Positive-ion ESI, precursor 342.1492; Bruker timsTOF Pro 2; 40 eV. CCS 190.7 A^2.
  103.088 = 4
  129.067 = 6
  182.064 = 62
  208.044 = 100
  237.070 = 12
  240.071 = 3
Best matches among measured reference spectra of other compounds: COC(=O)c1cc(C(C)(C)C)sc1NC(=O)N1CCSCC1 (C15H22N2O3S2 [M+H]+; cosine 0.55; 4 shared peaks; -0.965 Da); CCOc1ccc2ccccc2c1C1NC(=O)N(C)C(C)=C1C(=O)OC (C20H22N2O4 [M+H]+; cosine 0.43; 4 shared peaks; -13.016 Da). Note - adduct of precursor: [M+H]+. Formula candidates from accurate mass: C14H21FN5O2P (+0.7 ppm), C18H22F3NS (-1.7 ppm), C15H23N3O4S (+2.9 ppm), C13H20FN7OS (-4.3 ppm), C15H20FN3O5 (+9.5 ppm); 54 CHNOPSFCl formulas within 10 ppm. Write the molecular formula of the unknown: C15H23N3O4S. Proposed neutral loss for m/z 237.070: C4H11NO2. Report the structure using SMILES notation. CCNC(=O)CNC(=O)Nc1sc(C(C)(C)C)cc1C(=O)OC. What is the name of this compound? methyl 5-tert-butyl-2-({[(ethylcarbamoyl)methyl]carbamoyl}amino)thiophene-3-carboxylate.
